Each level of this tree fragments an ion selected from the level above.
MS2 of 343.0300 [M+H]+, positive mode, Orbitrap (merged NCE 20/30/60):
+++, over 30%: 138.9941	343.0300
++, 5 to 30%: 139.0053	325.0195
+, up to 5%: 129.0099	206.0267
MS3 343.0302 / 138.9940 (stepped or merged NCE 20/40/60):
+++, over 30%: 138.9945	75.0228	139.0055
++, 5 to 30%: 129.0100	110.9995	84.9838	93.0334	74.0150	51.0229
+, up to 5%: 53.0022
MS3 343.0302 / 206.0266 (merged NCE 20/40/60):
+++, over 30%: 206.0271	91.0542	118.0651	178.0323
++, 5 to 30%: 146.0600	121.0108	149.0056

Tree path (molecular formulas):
C17H12ClN2O2S+, minus C10H8N2OS gives C7H4ClO+
Question: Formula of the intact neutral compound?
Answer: C17H11ClN2O2S
Question: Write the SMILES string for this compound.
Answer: Clc1ccccc1C(=O)Nc1nc2c(s1)COc1ccccc1-2
